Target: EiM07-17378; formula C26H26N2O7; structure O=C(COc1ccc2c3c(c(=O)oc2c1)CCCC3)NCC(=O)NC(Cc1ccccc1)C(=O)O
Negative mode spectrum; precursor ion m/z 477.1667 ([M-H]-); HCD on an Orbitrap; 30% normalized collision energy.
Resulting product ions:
{75.0080, 22}; {147.0439, 8}; {164.0703, 30}; {199.0749, 11}; {214.0858, 21}; {215.0696, 100}; {221.0915, 6}; {229.0853, 6}; {254.0804, 47}; {271.1069, 12}; {272.0909, 30}; {375.1690, 6}
